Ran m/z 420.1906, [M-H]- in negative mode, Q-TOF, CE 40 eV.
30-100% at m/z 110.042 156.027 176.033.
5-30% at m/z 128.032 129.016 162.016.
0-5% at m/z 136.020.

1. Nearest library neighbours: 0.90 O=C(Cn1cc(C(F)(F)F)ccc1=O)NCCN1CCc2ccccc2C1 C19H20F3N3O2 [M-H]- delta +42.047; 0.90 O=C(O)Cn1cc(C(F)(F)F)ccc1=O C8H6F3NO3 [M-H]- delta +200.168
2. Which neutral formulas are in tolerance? C22H26F3N3O2 (+0.4 ppm), C19H36ClN3OS2 (-2.3 ppm), C11H29ClFN9O5 (+3.5 ppm), C15H23F4N9O (+4.1 ppm), C16H28F5N3O4 (-5.0 ppm); 111 CHNOPSFCl formulas within 10 ppm
3. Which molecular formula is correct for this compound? C22H26F3N3O2
4. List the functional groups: amide, tertiary amine, benzene ring, pyridine, piperidine, trifluoromethyl
5. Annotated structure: CC1CCCN(Cc2ccccc2CNC(=O)Cn2cc(C(F)(F)F)ccc2=O)C1
